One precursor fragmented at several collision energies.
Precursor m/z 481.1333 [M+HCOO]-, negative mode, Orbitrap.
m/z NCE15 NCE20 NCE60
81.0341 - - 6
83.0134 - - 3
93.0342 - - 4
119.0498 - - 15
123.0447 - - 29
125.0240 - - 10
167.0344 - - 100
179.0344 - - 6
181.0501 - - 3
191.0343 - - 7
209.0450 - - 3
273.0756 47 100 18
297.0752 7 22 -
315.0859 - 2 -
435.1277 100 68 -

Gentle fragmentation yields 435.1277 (C21H23O10-) as the main ion, while stronger fragmentation makes 167.0344 (C8H7O4-) the main ion.
FRAGMENTS: 435.1277 C21H23O10-, 297.0752 C17H13O5-, 273.0756 C15H13O5-, 167.0344 C8H7O4-, 123.0447 C7H7O2-, 119.0498 C8H7O-
FORMULA: C21H24O10
CLASS: Flavonoids / Flavonoid glycosides
SMILES: O=C(CCc1ccc(O)cc1)c1c(O)cc(OC2OC(CO)C(O)C(O)C2O)cc1O
NAME: Trilobatin
REPORTED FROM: Lithocarpus polystachyus, Lithocarpus litseifolius, among others
